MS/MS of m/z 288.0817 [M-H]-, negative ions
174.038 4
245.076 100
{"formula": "C14H15N3O2S", "groups": "amide; imide; aniline nitrogen; urea; benzene ring; thiophene", "name": "(2-{[3-(thiophen-3-yl)phenyl]amino}propanoyl)urea", "smiles": "c1cc(NC(C)C(=O)NC(N)=O)cc(-c2ccsc2)c1", "instrument": "Bruker timsTOF Pro 2", "collision_energy": "20 eV", "ccs": "180.0"}
